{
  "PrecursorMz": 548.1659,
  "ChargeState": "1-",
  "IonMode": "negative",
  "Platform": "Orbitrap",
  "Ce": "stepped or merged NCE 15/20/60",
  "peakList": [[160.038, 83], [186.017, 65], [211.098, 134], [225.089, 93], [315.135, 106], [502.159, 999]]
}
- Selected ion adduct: [M+HCOO]-
- Neutral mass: 503.1681
- Composition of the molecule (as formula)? C26H20F3N7O
- Parent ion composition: C27H21F3N7O3-
- Main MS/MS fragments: 502.159 C26H19F3N7O-; 225.089 C11H9N6-
- What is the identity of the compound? NVP-BHG712 isomer
- Candidate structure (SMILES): c1(C(F)(F)F)cccc(NC(=O)c2ccc(C)c(Nc3nc(-c4cccnc4)nc4nn(C)cc34)c2)c1
